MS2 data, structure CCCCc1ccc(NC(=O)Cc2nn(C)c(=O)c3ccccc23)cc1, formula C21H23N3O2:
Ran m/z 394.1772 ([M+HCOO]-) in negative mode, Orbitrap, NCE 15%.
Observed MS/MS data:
• 44.9976 95
• 173.0711 463
• 348.1706 999
